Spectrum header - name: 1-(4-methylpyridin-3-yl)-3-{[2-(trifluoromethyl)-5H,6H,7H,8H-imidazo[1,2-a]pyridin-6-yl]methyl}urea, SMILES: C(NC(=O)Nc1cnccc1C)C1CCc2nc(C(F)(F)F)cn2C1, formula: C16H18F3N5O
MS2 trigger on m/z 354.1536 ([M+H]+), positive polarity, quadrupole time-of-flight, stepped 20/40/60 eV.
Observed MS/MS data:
++ (5-30%) at m/z 107.0612, 109.0769, 226.0789 [C10H10F2N3O+], 246.0847 [C10H11F3N3O+], 294.1348 [C16H16N5O+].
+++ (above 30% of base peak) at m/z 135.0562 [C7H7N2O+], 334.1475 [C16H18F2N5O+], 354.1545 [C16H19F3N5O+].
CCS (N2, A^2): 173.2
